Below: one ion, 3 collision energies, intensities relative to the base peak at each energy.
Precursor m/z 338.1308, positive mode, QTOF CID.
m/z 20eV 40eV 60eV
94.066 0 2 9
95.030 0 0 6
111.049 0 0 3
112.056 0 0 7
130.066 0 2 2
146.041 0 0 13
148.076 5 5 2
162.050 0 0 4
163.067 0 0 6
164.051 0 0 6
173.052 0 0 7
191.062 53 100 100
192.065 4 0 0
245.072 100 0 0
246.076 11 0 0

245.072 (C13H10FN2O2+) is most intense at low collision energy but is overtaken by 191.062 (C10H8FN2O+) at high collision energy.
Q: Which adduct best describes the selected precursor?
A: [M+H]+
Q: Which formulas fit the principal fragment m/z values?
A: 245.072 C13H10FN2O2+; 191.062 C10H8FN2O+
Q: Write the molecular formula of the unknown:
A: C19H16FN3O2
Q: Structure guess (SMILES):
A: O=C(CCn1nc(-c2ccc(F)cc2)ccc1=O)Nc1ccccc1
Q: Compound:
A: 3-[3-(4-fluorophenyl)-6-oxo-1,6-dihydropyridazin-1-yl]-N-phenylpropanamide
